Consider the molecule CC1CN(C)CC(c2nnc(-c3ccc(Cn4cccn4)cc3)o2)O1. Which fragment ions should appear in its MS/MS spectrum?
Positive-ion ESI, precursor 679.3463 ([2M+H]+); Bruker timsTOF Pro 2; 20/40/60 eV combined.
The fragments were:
strong (>30%): 340.175
medium (5-30%): 100.076
weak (<5%): 114.092
